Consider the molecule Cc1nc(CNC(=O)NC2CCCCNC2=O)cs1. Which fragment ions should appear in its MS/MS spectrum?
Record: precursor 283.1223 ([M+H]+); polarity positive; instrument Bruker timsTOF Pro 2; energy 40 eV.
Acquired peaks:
70.9962:5;84.0820:100 "C5H10N+";111.0928:9 "C6H11N2+";112.0224:77 "C5H6NS+";127.0876:5 "C6H11N2O+";129.0490:5 "C5H9N2S+";129.1032:27 "C6H13N2O+";155.0284:3 "C6H7N2OS+";155.0826:23 "C7H11N2O2+"
Collision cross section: 163.1
